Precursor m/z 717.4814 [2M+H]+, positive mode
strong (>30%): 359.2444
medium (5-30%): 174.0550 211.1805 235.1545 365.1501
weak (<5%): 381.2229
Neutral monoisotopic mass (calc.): 358.2369. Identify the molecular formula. C20H30N4O2. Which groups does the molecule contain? amide; piperazine; pyrazole. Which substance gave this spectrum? 3-cyclopentyl-1-[4-(4,5,6,7-tetrahydro-1H-indazole-6-carbonyl)piperazin-1-yl]propan-1-one. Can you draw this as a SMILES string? O=C(CCC1CCCC1)N1CCN(C(=O)C2CCc3cn[nH]c3C2)CC1. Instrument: Bruker timsTOF Pro 2. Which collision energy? 40 eV. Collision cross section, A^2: 265.9.
